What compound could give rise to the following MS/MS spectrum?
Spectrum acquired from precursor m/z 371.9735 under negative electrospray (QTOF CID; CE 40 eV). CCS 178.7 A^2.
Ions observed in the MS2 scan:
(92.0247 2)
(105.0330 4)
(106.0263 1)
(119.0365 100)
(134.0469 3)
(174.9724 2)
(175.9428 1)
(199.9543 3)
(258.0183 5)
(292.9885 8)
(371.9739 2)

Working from [M-H]-: M = 371.9735 + 1.0073 = 372.9808 Da.
Within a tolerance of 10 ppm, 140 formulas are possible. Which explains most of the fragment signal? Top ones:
C9H12ClN3O7S2 +0.7 ppm, 100%
C12H9Cl2N5O3S +1.2 ppm, 100%
C10H7F4N3O4S2 -1.7 ppm, 100%
Tied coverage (C12H9Cl2N5O3S / C9H12ClN3O7S2). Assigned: C12H9Cl2N5O3S | +1.2 ppm | RDBE 10
Can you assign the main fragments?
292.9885 C11H6ClN4O2S-, loss of CH2ClNO
134.0469 C5H4N5-, loss of C7H4Cl2O3S
119.0365 C5H3N4-, loss of C7H5Cl2NO3S
105.0330 C7H5O-, loss of C5H3Cl2N5O2S
Best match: COc1ccc(S(=O)(=O)Nc2nc3ncccn3n2)c(Cl)c1Cl [C12H9Cl2N5O3S]
